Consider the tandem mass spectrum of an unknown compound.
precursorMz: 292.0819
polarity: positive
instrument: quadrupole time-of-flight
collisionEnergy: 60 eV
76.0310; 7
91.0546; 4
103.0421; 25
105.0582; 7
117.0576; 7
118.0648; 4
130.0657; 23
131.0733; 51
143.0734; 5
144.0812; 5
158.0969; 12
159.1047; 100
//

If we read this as [M+H]+, the neutral should be 292.0819 - 1.0073 = 291.0746 Da.
formula_candidates=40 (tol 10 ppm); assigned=C12H15F2NO3S; error=+1.9 ppm; rdbe=5
Annotated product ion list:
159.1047 C11H13N+, loss of CH3F2O3S
158.0969 C11H12N+, loss of CH4F2O3S
131.0733 C9H9N+, loss of C3H7F2O3S
130.0657 C9H8N+, loss of C3H8F2O3S
117.0576 C8H7N+, loss of C4H9F2O3S
103.0421 C7H5N+, loss of C5H11F2O3S
76.0310 C6H4+, loss of C6H12F2NO3S
The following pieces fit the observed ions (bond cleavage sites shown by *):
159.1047 *c1ccc(N2CCCC(*)C2)cc1
158.0969 *c1ccc(N2CCCC(*)C2)cc1
76.0310 *c1ccc(*)cc1
We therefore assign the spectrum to O=S(=O)(c1ccc(N2CCCC(O)C2)cc1)C(F)F, a compound of formula C12H15F2NO3S.
